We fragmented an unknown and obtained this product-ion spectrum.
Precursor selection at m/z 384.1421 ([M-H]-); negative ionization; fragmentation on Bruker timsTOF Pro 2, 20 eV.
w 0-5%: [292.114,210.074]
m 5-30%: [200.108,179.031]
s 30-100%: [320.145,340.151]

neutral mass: 385.1489
precursor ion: C22H20F2NO3-
fragments: 340.151 C21H20F2NO-; 320.145 C21H19FNO-; 292.114 C19H15FNO-; 200.108 C13H14NO-; 179.031 C10H5F2O-
neutral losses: CO2 (carbon dioxide) to 340.151
formula: C22H21F2NO3
rdbe: 12
groups: carboxylic acid, amide, benzene ring, piperidine, aryl fluoride
smiles: O=C(C1CC1c1cccc(F)c1F)N1CCC(C(=O)O)(c2ccccc2)CC1
